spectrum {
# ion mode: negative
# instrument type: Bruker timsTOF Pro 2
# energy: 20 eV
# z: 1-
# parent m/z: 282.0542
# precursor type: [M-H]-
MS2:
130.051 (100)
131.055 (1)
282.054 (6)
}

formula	C13H14ClNO4
fragments	130.051 C5H8NO3-
groups	carboxylic acid, amide, benzene ring, morpholine, aryl chloride
smiles	O=C(O)C1CN(C(=O)Cc2ccccc2Cl)CCO1
name	4-[2-(2-chlorophenyl)acetyl]morpholine-2-carboxylic acid
